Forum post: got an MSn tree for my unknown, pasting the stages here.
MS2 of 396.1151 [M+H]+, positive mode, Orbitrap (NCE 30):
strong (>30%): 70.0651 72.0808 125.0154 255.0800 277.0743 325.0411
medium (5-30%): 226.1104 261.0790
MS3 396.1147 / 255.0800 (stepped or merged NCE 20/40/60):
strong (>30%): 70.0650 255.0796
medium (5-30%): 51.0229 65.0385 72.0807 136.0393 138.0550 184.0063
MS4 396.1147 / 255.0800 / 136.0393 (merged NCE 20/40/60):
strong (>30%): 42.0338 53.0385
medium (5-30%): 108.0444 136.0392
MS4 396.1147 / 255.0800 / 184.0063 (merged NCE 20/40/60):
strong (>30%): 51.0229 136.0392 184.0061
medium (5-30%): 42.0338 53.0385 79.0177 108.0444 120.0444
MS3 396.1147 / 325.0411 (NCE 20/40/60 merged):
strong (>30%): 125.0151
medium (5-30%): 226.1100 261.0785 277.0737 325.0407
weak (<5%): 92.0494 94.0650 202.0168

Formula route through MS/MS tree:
C18H23ClN3O3S+, minus C7H8ClN gives C11H15N2O3S+, minus C4H9N gives C7H6NO3S+
C18H23ClN3O3S+, minus C4H9N gives C14H14ClN2O3S+
{"formula": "C18H22ClN3O3S", "class": "Carboxylic acids and derivatives / Carboxylic acid derivatives", "smiles": "Cc1[nH]c(C(=O)NCc2ccccc2Cl)c(C)c1S(=O)(=O)N1CCCC1", "name": "N-[(2-CHLOROPHENYL)METHYL]-3,5-DIMETHYL-4-(PYRROLIDINE-1-SULFONYL)-1H-PYRROLE-2-CARBOXAMIDE"}
